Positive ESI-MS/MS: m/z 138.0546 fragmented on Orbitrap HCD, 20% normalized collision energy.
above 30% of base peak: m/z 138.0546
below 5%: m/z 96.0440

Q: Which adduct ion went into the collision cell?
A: [M+H]+
Q: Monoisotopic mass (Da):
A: 137.0477
Q: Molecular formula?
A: C7H7NO2
Q: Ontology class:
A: Pyridines and derivatives / Pyridinecarboxylic acids and derivatives
Q: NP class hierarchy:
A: Alkaloids; Nicotinic acid alkaloids
Q: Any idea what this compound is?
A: Methyl nicotinate
Q: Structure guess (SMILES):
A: COC(=O)c1cccnc1
